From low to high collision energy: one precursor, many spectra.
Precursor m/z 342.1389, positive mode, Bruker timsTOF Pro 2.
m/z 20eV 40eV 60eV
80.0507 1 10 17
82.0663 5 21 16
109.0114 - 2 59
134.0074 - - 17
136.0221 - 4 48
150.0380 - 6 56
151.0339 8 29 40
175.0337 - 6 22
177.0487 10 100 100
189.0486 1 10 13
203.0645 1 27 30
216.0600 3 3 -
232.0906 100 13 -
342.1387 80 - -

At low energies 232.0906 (C12H14N3S+) dominates the spectrum; 177.0487 (C9H9N2S+) does so at high energies.
{"adduct": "[M+H]+", "formula": "C17H19N5OS", "name": "2-{4-[(5-cyclopropyl-1,2,4-oxadiazol-3-yl)methyl]piperazin-1-yl}-1,3-benzothiazole", "smiles": "c1ccc2sc(N3CCN(Cc4noc(C5CC5)n4)CC3)nc2c1"}
